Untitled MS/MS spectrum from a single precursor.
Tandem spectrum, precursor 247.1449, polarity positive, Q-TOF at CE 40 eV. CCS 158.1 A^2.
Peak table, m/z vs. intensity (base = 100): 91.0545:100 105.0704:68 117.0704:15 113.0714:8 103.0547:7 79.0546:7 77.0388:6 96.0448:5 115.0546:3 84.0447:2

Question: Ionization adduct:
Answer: [M+H]+
Question: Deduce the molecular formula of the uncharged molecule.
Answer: C14H18N2O2
Question: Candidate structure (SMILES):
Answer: Cc1cc(CNC(CCO)c2ccccc2)no1
